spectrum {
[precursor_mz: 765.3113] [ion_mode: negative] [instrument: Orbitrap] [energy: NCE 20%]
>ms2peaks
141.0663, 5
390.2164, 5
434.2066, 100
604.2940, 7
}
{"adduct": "[M+HCOO]-", "formula": "C37H48N6O5S2", "precursor_ion": "C38H49N6O7S2-", "rdbe": "17", "class": "Organic acids and derivatives > Carboxylic acids and derivatives > Amino acids, peptides, and analogues", "smiles": "CC(C)C(NC(=O)N(C)Cc1csc(C(C)C)n1)C(=O)NC(Cc1ccccc1)CC(O)C(Cc1ccccc1)NC(=O)OCc1cncs1", "name": "ritonavir"}
